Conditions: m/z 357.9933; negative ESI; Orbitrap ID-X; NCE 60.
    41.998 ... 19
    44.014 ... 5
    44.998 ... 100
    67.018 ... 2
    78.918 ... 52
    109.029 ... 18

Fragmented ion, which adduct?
[M+HCOO]-
What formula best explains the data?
C12H12BrNO4
Formula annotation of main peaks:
109.029 C6H5O2-; 78.918 Br-; 41.998 CNO-
Degree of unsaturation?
7
What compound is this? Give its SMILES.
O=C(NCCC(O)c1ccco1)c1ccc(Br)o1
